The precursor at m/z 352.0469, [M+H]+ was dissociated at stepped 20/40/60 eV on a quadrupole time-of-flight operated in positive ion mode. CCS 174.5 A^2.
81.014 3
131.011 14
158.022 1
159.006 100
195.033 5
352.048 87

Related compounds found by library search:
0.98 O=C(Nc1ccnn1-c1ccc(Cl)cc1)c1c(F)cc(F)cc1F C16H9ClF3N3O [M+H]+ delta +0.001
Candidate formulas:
C10H15FN5O2PS2 (+2.1 ppm), C10H14ClN5O5S (-2.3 ppm), C16H9ClF3N3O (+2.8 ppm), C18H9NO7 (+4.9 ppm), C19H10FNO3S (+8.8 ppm); 116 CHNOPSFCl formulas within 10 ppm
What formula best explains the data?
C16H9ClF3N3O
What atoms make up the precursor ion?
C16H10ClF3N3O+
Label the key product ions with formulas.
159.006 C7H2F3O+; 131.011 C6H2F3+
Tentative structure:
O=C(Nc1ccnn1-c1cccc(Cl)c1)c1c(F)cc(F)cc1F
